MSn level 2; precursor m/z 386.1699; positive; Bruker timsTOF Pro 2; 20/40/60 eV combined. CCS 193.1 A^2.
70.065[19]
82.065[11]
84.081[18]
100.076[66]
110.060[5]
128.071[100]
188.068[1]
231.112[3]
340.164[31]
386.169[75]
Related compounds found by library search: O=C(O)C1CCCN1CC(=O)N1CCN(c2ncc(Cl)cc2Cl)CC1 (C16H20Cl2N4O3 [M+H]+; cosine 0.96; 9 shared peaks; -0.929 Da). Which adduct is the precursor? [M+H]+. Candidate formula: C18H22F3N3O3. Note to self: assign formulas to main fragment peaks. 340.164 C17H21F3N3O+; 128.071 C6H10NO2+; 100.076 C5H10NO+; 84.081 C5H10N+; 70.065 C4H8N+. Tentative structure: C1CC(C(=O)O)N(CC(=O)N2CCN(c3cccc(C(F)(F)F)c3)CC2)C1.
